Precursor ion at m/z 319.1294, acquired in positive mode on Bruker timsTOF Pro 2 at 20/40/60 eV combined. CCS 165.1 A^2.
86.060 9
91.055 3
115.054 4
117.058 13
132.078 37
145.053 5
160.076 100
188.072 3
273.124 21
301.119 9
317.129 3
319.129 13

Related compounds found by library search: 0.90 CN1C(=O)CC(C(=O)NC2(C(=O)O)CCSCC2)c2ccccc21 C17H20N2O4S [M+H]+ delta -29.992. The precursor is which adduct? [M+H]+. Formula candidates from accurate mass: C22H16F2 (+0.4 ppm), C12H14F4N6 (+1.6 ppm), C16H18N2O5 (+1.7 ppm), C12H22F3O4P (+4.2 ppm), C14H23FN2OS2 (-4.6 ppm); 56 CHNOPSFCl formulas within 10 ppm. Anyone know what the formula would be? C16H18N2O5. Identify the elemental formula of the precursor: C16H19N2O5+. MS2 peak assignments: 301.119 C16H17N2O4+, 273.124 C15H17N2O3+, 160.076 C10H10NO+, 117.058 C8H7N+, 86.060 C4H8NO+. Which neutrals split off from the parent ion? H2O (water) to 301.119, CH2O2 (formic acid (or H2O + CO)) to 273.124. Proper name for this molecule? 4-(1-methyl-2-oxo-1,2,3,4-tetrahydroquinoline-4-carbonyl)morpholine-3-carboxylic acid. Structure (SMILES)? CN1C(=O)CC(C(=O)N2CCOCC2C(=O)O)c2ccccc21.
